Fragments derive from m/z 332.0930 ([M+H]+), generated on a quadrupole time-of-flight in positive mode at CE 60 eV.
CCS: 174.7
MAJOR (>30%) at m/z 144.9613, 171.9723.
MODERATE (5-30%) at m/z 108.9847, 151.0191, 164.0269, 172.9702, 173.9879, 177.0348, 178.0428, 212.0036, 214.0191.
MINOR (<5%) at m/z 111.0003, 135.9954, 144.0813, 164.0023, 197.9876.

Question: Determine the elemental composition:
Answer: C14H19Cl2N3O2
Question: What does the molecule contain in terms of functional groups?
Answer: alcohol; aniline nitrogen; urea; benzene ring; pyrrolidine; aryl chloride
Question: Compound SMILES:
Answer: CC(O)CNC(=O)NC1CCN(c2ccc(Cl)cc2Cl)C1
